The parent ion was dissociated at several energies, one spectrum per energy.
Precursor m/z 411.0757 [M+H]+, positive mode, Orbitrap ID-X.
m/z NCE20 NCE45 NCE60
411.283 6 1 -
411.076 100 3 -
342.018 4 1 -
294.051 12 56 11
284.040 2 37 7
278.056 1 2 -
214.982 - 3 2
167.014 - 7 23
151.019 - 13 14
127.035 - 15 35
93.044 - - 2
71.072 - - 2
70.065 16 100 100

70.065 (C4H8N+) becomes the base peak at high energy, while 411.076 (C17H17F2N4O2S2+) holds that role at low energy.
- Write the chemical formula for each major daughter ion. 284.040 C10H12N4O2S2+; 127.035 C7H5F2+; 70.065 C4H8N+
- Chemical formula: C17H16F2N4O2S2
- Proposed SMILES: O=S(=O)(c1cccn2c(SCc3cc(F)cc(F)c3)nnc12)N1CCCC1
- Which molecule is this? 1-[(3-{[(3,5-DIFLUOROPHENYL)METHYL]SULFANYL}-[1,2,4]TRIAZOLO[4,3-A]PYRIDIN-8-YL)SULFONYL]PYRROLIDINE
